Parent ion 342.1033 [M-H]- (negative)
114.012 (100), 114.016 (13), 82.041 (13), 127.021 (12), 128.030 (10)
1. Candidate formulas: C8H19ClFN9OS (0.0 ppm), C16H17N5O2S (+0.8 ppm), C12H23ClFN3O3S (-7.8 ppm), C12H20ClF6NO (-9.3 ppm); 70 CHNOPSFCl formulas within 10 ppm
2. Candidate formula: C16H17N5O2S
3. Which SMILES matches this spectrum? Cc1nnc(SC(C)c2ncc(-c3ccccc3)o2)n1CC(N)=O
4. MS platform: Bruker timsTOF Pro 2
5. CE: 60 eV
6. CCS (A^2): 179.2
